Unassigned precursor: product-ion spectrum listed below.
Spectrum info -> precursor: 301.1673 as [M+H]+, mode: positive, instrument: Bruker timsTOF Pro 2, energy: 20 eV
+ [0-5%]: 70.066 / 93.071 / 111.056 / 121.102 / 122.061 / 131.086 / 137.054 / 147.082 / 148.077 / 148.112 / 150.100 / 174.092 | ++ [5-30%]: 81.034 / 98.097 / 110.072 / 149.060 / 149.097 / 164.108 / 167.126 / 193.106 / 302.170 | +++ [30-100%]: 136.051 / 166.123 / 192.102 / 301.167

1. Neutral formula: C16H20N4O2
2. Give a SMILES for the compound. c1coc(C2CC(C)CCN2C(=O)Nc2ccnnc2C)c1
3. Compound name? 2-(furan-2-yl)-4-methyl-N-(3-methylpyridazin-4-yl)piperidine-1-carboxamide
